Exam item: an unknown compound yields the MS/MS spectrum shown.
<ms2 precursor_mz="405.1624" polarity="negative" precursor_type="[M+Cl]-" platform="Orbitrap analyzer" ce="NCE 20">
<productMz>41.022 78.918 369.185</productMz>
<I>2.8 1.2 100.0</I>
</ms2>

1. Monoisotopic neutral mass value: 370.1926
2. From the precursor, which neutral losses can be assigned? ClH (hydrogen chloride) to 369.185
3. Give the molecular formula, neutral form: C18H30N2O4S
4. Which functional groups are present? amide, sulfonamide
5. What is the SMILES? O=C(NC1CCC(C(=O)NS(=O)(=O)CC2CCC2)CC1)C1CCCC1
